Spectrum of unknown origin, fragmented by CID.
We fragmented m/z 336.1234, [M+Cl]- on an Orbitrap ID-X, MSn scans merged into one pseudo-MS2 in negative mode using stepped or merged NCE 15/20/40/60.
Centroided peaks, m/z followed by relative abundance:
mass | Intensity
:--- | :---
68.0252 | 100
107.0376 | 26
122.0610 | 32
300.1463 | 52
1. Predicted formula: C15H19N5O2
2. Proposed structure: COc1cccc(NC(=O)N2CCCC2Cn2cncn2)c1
